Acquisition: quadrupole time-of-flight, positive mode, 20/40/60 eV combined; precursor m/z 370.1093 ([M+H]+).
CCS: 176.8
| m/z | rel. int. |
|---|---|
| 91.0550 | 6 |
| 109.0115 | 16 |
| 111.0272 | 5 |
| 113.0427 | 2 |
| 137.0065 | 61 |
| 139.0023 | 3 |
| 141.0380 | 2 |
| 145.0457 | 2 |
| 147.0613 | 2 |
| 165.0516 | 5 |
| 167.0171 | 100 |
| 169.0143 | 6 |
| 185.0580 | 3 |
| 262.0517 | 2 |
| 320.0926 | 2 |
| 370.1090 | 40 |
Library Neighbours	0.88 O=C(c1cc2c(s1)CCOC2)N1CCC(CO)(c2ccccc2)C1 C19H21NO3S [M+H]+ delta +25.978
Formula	C18H18F3NO2S
Fragments	167.0171 C8H7O2S+
Smiles	O=C(NC(CCc1ccccc1)C(F)(F)F)c1cc2c(s1)CCOC2
Name	N-(1,1,1-trifluoro-4-phenylbutan-2-yl)-4H,6H,7H-thieno[3,2-c]pyran-2-carboxamide
